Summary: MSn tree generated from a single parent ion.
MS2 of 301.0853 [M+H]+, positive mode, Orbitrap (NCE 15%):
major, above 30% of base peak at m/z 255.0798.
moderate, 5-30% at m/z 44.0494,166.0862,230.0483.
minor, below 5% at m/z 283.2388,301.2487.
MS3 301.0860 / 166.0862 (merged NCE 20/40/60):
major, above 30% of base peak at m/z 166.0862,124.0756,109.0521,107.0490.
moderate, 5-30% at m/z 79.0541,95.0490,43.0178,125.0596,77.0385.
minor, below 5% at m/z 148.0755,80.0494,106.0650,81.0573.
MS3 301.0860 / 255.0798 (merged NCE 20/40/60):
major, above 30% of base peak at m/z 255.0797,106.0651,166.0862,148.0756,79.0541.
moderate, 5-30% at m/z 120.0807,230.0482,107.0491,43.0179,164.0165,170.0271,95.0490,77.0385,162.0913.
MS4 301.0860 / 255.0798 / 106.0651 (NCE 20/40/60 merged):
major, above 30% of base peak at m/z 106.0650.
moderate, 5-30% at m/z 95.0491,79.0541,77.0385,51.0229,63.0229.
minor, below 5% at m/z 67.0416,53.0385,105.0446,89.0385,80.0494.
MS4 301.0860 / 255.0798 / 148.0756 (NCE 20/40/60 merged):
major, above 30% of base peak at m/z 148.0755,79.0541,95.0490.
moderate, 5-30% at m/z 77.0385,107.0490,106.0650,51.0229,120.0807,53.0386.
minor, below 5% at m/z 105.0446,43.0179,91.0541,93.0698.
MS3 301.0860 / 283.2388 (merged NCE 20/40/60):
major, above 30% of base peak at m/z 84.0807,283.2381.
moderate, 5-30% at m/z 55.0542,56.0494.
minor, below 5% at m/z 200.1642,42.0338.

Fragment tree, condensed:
C12H17N2O5S+, minus CH2O2 gives C11H15N2O3S+, minus C4H7NO3S gives C7H8N+
C12H17N2O5S+, minus CH2O2 gives C11H15N2O3S+, minus C2H5NO2S gives C9H10NO+
{"formula": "C12H16N2O5S", "smiles": "CC(=O)Nc1ccc(C)c(S(=O)(=O)N(C)CC(=O)O)c1"}
